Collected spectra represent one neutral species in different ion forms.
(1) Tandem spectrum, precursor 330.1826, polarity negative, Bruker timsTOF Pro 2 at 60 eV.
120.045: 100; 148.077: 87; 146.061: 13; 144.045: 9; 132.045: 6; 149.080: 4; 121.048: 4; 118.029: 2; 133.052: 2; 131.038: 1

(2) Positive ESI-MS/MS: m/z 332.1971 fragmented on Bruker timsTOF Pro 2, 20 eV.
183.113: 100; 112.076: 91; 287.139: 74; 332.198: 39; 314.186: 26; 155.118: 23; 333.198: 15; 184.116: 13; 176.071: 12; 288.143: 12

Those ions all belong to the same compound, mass 331.1899 from 330.1826 as [M-H]-; 331.1898 from 332.1971 as [M+H]+.
1. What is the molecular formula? C18H25N3O3
2. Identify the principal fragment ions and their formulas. from the [M-H]- precursor, 148.077 C9H10NO-, 146.061 C9H8NO-, 144.045 C9H6NO-, 132.045 C8H6NO-, 120.045 C7H6NO-
3. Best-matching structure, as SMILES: CN(C)C(=O)N1CCC(C(=O)N2CCCc3cccc(O)c32)CC1
